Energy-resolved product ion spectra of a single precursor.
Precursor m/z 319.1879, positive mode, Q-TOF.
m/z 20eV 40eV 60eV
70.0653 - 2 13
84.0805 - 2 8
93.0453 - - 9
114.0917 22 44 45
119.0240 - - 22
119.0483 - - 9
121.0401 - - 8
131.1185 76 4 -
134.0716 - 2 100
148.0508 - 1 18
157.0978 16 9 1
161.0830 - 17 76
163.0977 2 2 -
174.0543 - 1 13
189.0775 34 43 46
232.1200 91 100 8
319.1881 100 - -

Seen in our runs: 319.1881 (C15H23N6O2+) tops the low-energy scan, 134.0716 (C7H8N3+) tops the high-energy scan.
adduct: [M+H]+
fragments: 232.1200 C11H14N5O+; 189.0775 C9H9N4O+; 161.0830 C8H9N4+; 157.0978 C7H13N2O2+; 134.0716 C7H8N3+; 131.1185 C6H15N2O+; 114.0917 C6H12NO+; 70.0653 C4H8N+
formula: C15H22N6O2
smiles: Cc1nn(C)c2ncc(NC(=O)NCCN3CCOCC3)cc12
